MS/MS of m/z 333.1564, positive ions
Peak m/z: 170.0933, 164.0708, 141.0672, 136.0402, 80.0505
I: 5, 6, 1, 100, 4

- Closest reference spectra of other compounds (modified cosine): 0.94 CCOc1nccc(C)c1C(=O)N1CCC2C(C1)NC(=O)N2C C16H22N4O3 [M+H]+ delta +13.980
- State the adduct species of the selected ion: [M+H]+
- Which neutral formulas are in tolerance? C16H20N4O4 (+2.0 ppm), C13H24ClF3N2O2 (+3.9 ppm), C18H24ClF3 (-8.2 ppm); 47 CHNOPSFCl formulas within 10 ppm
- Based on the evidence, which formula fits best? C16H20N4O4
- Determine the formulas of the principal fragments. 170.0933 C7H12N3O2+; 164.0708 C9H10NO2+; 136.0402 C7H6NO2+; 80.0505 C5H6N+
- Structure, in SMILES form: CCOc1nccc(C)c1C(=O)N1CCCC2(C1)NC(=O)NC2=O
- Name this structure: 7-(2-ethoxy-4-methylpyridine-3-carbonyl)-1,3,7-triazaspiro[4.5]decane-2,4-dione
- Instrument: Bruker timsTOF Pro 2
- Collision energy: 40 eV
- Collision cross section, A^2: 175.8
